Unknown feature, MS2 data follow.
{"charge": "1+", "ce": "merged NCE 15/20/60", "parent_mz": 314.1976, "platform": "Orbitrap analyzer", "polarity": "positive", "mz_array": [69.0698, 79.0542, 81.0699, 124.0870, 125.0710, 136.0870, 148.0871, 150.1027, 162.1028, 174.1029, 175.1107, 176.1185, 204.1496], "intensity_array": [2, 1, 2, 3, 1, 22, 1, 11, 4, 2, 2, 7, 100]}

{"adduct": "[M+H]+", "formula": "C17H23N5O", "smiles": "CCc1cnc(N2CCC(COc3ccc(C)nn3)CC2)nc1"}
